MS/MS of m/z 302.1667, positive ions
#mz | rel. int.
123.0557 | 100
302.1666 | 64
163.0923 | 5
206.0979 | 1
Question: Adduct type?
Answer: [M+H]+
Question: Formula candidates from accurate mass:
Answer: C17H20FN3O (+1.3 ppm), C7H18F3N9O (+2.6 ppm), C9H24FN5O3S (+3.4 ppm), C10H17F2N9 (+6.4 ppm), C14H24FN3OS (-9.9 ppm); 21 CHNOPSFCl formulas within 10 ppm
Question: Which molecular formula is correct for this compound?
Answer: C17H20FN3O
Question: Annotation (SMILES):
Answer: Cc1nn(C)cc1C(=O)N1C(C)Cc2cc(F)ccc2C1C
Question: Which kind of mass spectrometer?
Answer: Bruker timsTOF Pro 2
Question: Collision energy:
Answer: 20 eV
Question: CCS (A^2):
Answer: 170.0
